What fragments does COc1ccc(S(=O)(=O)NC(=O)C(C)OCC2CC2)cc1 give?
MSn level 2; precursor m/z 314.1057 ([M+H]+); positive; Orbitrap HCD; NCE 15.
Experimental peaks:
+++ >30% | 171.011 [C7H7O3S+]
++ 5-30% | 55.054 [C4H7+], 260.059 [C10H14NO5S+]
+ <5% | 72.044 [C3H6NO+], 81.070 [C6H9+], 98.096 [C6H12N+], 123.044 [C7H7O2+], 188.038 [C7H10NO3S+], 189.022 [C7H9O4S+]
